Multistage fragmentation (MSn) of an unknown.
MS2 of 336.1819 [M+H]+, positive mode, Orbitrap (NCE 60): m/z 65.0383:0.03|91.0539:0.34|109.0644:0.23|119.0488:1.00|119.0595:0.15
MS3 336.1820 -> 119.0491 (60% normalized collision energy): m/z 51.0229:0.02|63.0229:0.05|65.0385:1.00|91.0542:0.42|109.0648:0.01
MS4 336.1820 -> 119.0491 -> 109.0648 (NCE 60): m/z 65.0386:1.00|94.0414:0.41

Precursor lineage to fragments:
C19H22N5O+ -(C11H15N5)-> C8H7O+
Neutral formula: C19H21N5O. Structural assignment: c1ccn2ncnc(NC3CCN(C(=O)c4ccc(C)cc4)CC3)c12.
